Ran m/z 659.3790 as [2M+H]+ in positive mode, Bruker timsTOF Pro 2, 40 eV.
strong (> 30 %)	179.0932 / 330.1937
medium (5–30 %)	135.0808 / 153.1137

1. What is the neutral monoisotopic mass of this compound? 329.1852
2. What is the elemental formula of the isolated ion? C34H47N10O4+
3. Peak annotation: 330.1937 C17H24N5O2+; 179.0932 C8H11N4O+; 153.1137 C7H13N4+; 135.0808 C9H11O+
4. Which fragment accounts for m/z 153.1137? C7H13N4+
5. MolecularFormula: C17H23N5O2
6. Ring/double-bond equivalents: 9
7. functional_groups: methoxy; urea; benzene ring
8. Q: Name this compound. 1-[(4-methoxy-3-methylphenyl)methyl]-3-(2-{5H,6H,7H-pyrrolo[2,1-c][1,2,4]triazol-3-yl}ethyl)urea
9. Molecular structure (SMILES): COc1ccc(CNC(=O)NCCc2nnc3n2CCC3)cc1C
